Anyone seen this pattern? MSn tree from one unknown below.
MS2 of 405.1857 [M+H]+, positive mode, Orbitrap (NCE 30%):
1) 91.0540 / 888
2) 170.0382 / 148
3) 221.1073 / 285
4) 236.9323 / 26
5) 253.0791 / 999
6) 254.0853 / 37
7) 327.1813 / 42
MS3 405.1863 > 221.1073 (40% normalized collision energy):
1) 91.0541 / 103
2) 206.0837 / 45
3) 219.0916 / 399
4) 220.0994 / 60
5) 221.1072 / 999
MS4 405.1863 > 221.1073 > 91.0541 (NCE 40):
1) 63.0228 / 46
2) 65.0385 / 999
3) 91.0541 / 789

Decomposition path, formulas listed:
C22H25N6S+ -(C7H12N4S)-> C15H13N2+ -(C8H6N2)-> C7H7+
- What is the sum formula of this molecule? C22H24N6S
- Connectivity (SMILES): c1ccc(Cn2c(CSc3nnnn3C3CCCCC3)nc3ccccc32)cc1
